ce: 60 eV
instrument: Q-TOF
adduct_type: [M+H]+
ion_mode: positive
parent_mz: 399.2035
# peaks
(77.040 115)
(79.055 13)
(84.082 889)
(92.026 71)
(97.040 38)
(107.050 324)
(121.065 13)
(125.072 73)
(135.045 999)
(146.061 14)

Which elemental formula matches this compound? C21H26N4O4
Number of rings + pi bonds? 11
Structure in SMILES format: COc1cccc(C(=O)NCC(=O)N2CCCCC2c2nnc(C3CCC3)o2)c1
